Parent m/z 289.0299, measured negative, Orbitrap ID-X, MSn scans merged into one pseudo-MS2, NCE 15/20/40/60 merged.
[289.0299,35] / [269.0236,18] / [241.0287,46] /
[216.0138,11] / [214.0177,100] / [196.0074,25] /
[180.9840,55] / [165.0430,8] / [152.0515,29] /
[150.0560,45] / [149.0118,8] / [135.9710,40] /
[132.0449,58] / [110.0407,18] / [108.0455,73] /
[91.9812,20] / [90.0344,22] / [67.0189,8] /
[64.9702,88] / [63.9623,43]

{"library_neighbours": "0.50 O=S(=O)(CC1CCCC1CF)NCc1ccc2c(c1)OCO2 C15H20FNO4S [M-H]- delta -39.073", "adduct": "[M-H]-", "candidate_formulas": "C10H11FN2O5S (-0.3 ppm), C13H7F5O2 (+1.9 ppm), C10H17ClF2OS2 (-1.9 ppm), C11H15O5PS (-2.1 ppm), C12H12ClFO5 (+5.0 ppm); 31 CHNOPSFCl formulas within 5 ppm", "formula": "C10H11FN2O5S", "fragments": "214.0177 C8H8NO4S-, 132.0449 C8H6NO-, 64.9702 HO2S-", "groups": "carboxylic acid, amide, sulfonamide, benzene ring, aryl fluoride", "smiles": "CC(=O)Nc1ccc(S(=O)(=O)NCC(=O)O)c(F)c1"}
